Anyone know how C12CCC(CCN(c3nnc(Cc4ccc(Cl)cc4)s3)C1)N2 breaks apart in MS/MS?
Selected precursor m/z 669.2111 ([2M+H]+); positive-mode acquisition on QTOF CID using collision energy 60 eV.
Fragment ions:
335.109 ... 100 = C16H20ClN4S+ | 139.102 ... 53 | 174.090 ... 40 | 132.079 ... 8
CCS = 237.9
